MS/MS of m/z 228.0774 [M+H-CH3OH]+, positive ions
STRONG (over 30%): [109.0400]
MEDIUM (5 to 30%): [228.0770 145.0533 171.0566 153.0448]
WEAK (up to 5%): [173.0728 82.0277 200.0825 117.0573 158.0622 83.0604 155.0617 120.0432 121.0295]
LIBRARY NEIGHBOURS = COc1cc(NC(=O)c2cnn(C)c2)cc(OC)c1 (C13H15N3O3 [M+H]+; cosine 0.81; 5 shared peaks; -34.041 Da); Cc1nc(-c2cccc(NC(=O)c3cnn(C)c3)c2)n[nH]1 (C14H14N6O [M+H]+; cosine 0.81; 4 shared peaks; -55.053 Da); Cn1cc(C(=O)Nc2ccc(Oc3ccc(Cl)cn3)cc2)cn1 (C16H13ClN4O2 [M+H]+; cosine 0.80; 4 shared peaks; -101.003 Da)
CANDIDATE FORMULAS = C6H19ClN5O2P (-0.6 ppm), C10H14FN3O4 (-1.9 ppm), C13H13N3O3 (+2.5 ppm), C10H20ClF2NS (-3.7 ppm), C13H13F4N (-8.0 ppm); 21 CHNOPSFCl formulas within 10 ppm
FORMULA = C13H13N3O3
SMILES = COC(=O)c1cccc(NC(=O)c2cnn(C)c2)c1
INSTRUMENT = Bruker timsTOF Pro 2
COLLISION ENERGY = stepped 20/40/60 eV
CCS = 150.2
